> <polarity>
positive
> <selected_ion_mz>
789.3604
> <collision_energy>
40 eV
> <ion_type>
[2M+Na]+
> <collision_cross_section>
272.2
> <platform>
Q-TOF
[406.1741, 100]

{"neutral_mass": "383.1845", "formula": "C21H25N3O4", "fragments": "406.1741 C21H25N3NaO4+"}
